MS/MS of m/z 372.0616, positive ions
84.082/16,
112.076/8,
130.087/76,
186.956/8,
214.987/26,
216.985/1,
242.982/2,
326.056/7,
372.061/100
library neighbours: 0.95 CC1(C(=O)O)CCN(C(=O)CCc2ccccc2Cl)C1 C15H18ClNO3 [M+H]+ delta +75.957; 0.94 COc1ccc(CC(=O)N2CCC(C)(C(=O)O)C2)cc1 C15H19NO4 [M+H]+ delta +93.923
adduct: [M+H]+
formula: C16H19BrFNO3
precursor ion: C16H20BrFNO3+
smiles: CC(Cc1ccc(F)c(Br)c1)C(=O)N1CCC(C)(C(=O)O)C1
instrument: Bruker timsTOF Pro 2
collision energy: 20 eV
ccs: 172.5
